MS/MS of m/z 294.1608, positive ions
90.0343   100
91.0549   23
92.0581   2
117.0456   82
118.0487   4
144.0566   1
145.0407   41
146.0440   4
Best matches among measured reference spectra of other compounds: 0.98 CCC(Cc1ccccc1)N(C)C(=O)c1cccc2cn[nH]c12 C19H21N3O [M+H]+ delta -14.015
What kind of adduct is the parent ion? [M+H]+
Which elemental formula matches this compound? C18H19N3O
Annotated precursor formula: C18H20N3O+
Seeing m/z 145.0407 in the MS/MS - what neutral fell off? C10H15N
Q: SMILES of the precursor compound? CCC(Cc1ccccc1)NC(=O)c1cccc2cn[nH]c12
Instrument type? Bruker timsTOF Pro 2
Collision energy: 60 eV
Collision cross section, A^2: 168.2
